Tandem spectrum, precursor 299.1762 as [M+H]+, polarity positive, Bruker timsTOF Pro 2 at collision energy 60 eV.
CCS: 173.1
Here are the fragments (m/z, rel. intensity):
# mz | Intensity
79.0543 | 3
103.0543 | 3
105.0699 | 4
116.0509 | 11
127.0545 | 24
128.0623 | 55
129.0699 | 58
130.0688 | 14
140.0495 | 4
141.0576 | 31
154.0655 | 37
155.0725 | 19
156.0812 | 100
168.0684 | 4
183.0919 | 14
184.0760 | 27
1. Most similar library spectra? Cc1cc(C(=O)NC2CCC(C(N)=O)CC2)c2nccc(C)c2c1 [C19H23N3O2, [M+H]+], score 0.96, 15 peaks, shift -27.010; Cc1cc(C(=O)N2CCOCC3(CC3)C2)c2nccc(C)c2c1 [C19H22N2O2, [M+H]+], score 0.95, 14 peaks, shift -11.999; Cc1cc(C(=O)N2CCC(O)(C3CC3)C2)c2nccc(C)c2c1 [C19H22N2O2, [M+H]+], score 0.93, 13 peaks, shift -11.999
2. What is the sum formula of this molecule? C18H22N2O2
3. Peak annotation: 184.0760 C12H10NO+, 156.0812 C11H10N+, 154.0655 C11H8N+, 141.0576 C10H7N+, 127.0545 C10H7+
4. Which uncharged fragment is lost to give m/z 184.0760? C6H13NO
5. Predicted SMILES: Cc1cc(C(=O)NCC2CCCC2O)c2nccc(C)c2c1
